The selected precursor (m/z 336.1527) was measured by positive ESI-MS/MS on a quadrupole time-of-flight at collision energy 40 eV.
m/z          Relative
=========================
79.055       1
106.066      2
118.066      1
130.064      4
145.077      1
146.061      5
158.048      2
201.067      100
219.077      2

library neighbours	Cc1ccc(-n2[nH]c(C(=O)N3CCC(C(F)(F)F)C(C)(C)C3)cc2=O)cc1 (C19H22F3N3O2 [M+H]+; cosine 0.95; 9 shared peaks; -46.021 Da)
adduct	[M+H]+
formula	C17H19F2N3O2
fragments	201.067 C11H9N2O2+
groups	amide; benzene ring; piperidine; pyrazole
smiles	Cc1ccc(-n2[nH]c(C(=O)N3CCCCC3C(F)F)cc2=O)cc1
